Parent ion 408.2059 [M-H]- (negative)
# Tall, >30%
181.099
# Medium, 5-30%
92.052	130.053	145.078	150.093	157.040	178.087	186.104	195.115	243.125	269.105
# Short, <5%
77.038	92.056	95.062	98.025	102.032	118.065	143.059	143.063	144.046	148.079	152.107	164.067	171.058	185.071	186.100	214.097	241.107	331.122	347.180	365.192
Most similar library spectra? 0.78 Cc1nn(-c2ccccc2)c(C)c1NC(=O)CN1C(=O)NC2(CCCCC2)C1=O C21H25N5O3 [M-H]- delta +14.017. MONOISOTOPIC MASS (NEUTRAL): 409.2114. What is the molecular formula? C22H27N5O3. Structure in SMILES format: c1ccccc1-n1nc(C)c(NC(=O)CN2C(=O)NC3(CCCCCC3)C2=O)c1C. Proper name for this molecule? N-(3,5-dimethyl-1-phenyl-1H-pyrazol-4-yl)-2-{2,4-dioxo-1,3-diazaspiro[4.6]undecan-3-yl}acetamide. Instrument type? Bruker timsTOF Pro 2. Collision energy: 60 eV. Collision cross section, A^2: 210.0.
